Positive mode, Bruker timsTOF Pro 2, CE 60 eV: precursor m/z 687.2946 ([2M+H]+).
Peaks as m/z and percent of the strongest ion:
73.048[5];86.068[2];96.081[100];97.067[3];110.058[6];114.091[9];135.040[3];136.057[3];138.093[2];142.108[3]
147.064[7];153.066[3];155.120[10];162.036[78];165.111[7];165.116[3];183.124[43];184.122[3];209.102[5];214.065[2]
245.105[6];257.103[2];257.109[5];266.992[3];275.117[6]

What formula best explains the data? C17H18FN5O2
Assigned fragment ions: 183.124 C8H15N4O+, 114.091 C6H12NO+, 96.081 C6H10N+
Contained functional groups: amide, alcohol, benzene ring, indole, piperidine, aryl fluoride
Compound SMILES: O=C(c1cc2cc(F)ccc2[nH]1)N1CCCC(O)(Cn2ccnn2)C1
